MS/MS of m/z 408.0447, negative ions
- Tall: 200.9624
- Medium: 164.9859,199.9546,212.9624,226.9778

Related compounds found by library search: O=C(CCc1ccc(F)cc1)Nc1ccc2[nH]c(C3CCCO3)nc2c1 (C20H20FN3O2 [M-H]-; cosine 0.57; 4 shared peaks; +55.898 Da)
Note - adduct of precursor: [M-H]-
Neutral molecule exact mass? 409.0515
Elemental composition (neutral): C19H18Cl3N3O
Give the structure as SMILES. O=c1[nH]c2cc(Cl)c(Cl)cc2n1C1CCN(Cc2ccc(Cl)cc2)CC1
MS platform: Orbitrap ID-X
Collision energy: 60% (normalized)
